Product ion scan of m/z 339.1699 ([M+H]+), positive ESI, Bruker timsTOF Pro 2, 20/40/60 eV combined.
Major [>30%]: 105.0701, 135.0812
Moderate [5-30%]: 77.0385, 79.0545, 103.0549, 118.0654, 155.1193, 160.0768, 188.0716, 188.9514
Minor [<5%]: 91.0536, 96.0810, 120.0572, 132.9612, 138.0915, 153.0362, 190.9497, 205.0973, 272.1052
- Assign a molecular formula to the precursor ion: C20H23N2O3+
- Fragment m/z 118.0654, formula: C8H8N+
- Identify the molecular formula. C20H22N2O3
- From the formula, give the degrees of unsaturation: 11
- What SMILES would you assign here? COc1ccccc1C(C)NC(=O)C1Cc2ccccc2N1C(C)=O
